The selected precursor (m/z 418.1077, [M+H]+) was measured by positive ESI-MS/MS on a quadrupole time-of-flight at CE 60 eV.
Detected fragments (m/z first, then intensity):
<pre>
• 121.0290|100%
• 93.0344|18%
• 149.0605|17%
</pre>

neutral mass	417.0995
precursor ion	C19H20N3O6S+
fragments	149.0605 C9H9O2+; 121.0290 C7H5O2+; 93.0344 C6H5O+
formula	C19H19N3O6S
rdbe	12
groups	ester; methoxy; aniline nitrogen; benzene ring; pyrazole
smiles	CCOc1ccccc1C(=O)Oc1cc(N)n(S(=O)(=O)c2ccc(OC)cc2)n1
